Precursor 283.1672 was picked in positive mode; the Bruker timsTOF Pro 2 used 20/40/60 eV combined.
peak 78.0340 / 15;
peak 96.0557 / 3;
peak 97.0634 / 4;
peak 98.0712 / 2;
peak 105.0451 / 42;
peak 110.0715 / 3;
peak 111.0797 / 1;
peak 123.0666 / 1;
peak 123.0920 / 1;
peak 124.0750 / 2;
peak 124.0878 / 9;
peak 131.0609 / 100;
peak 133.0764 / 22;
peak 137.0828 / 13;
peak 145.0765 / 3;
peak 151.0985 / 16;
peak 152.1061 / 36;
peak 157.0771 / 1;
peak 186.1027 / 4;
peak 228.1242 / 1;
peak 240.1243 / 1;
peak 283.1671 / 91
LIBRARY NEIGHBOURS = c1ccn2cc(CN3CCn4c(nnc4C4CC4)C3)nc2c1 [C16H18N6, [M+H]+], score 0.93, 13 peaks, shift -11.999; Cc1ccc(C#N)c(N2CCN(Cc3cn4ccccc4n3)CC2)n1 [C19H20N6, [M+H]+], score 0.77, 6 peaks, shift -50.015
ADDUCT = [M+H]+
NEUTRAL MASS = 282.1593
FORMULA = C15H18N6
GROUPS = tertiary amine, pyridine, imidazole
SMILES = c1c(CN2CCn3c(CC)nnc3C2)nc2ccccn12
